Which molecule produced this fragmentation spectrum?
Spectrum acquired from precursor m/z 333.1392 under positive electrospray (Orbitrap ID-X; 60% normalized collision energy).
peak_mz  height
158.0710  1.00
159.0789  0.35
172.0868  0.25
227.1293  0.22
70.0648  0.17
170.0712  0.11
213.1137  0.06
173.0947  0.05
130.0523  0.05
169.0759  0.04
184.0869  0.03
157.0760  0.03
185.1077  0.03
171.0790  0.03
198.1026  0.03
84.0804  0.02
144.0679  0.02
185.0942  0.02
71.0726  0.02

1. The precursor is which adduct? [M+H]+
2. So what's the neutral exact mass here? 332.1307
3. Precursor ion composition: C16H21N4O2S+
4. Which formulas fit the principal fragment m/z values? 172.0868 C10H10N3+; 159.0789 C9H9N3+; 158.0710 C9H8N3+
5. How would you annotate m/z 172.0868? C10H10N3+
6. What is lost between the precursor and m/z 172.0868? C6H11NO2S
7. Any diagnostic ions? 70.0648 = pyrrolinium (proline/pyrrolidine immonium)
8. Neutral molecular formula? C16H20N4O2S
9. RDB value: 9
10. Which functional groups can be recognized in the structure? sulfonamide; benzene ring; pyrrolidine; pyrimidine
11. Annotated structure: CN(C1CCN(c2ncnc3ccccc23)C1)S(=O)(=O)C1CC1
12. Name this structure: N-methyl-N-[1-(quinazolin-4-yl)pyrrolidin-3-yl]cyclopropanesulfonamide
